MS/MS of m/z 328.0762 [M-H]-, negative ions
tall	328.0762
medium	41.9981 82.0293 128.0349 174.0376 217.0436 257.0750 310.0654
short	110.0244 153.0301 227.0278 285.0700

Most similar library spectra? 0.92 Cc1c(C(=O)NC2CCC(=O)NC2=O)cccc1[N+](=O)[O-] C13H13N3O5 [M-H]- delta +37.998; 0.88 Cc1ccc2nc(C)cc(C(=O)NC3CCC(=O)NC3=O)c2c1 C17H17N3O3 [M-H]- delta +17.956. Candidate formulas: C10H14F3N3O6 (0.0 ppm), C16H15N3O3S (+0.2 ppm), C11H18F3N3OS2 (-2.6 ppm), C17H8FN7 (+2.9 ppm), C9H18ClFN5O3P (+4.5 ppm); 37 CHNOPSFCl formulas within 5 ppm. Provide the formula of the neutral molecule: C16H15N3O3S. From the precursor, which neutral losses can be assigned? H2O (water) to 310.0654. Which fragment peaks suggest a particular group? 41.9981 = cyanate. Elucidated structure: Cc1nc(-c2cccs2)ccc1C(=O)NC1CCC(=O)NC1=O. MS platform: Orbitrap ID-X. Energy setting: merged NCE 20/30/60.
